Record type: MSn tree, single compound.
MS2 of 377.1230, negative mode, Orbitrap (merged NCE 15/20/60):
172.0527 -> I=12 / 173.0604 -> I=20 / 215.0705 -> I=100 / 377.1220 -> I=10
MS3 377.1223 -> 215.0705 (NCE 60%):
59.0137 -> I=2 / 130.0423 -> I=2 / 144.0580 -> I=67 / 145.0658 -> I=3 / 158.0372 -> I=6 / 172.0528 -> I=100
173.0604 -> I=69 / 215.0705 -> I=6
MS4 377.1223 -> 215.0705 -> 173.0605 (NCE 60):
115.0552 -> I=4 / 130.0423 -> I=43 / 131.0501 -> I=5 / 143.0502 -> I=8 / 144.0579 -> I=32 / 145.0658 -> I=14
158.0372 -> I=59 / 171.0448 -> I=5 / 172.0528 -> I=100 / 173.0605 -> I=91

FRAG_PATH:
C19H21O8- -(C6H10O5)-> C13H11O3- -(C2H2O)-> C11H9O2-
Adduct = [M-H]-
Formula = C19H22O8
Smiles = CC(=O)c1c(C)cc2cccc(O)c2c1OC1OC(CO)C(O)C(O)C1O
Name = Ethanone, 1-[1-(beta-D-glucopyranosyloxy)-8-hydroxy-3-methyl-2-naphthalenyl]-
